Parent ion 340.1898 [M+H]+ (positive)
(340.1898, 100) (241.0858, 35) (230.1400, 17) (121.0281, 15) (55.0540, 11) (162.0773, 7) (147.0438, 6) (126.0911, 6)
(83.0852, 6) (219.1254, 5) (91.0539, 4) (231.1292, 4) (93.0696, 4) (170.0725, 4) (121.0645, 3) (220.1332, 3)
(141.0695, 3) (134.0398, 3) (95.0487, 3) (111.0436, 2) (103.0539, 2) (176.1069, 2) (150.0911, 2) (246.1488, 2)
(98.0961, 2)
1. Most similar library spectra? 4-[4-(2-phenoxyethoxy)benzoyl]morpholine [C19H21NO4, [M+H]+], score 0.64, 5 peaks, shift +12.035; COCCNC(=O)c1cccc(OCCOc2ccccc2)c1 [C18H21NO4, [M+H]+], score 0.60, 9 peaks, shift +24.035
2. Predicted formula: C21H25NO3
3. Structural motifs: amide; benzene ring; piperidine
4. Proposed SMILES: CC1CCN(C(=O)c2cccc(OCCOc3ccccc3)c2)CC1
5. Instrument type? Orbitrap ID-X
6. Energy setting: merged NCE 20/30/45/60
